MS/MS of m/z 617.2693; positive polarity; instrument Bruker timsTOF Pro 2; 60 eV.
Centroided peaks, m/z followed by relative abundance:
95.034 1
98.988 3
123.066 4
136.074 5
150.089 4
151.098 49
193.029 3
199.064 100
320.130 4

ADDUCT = [2M+Na]+
FORMULA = C15H23NO3S
PRECURSOR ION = C30H46N2NaO6S2+
FRAGMENTS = 320.130 C15H23NNaO3S+, 150.089 C7H13NNaO+, 136.074 C6H11NNaO+, 98.988 C2H4NaOS+
SMILES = COc1cccc(CS(=O)C(C)C(=O)NC(C)(C)C)c1
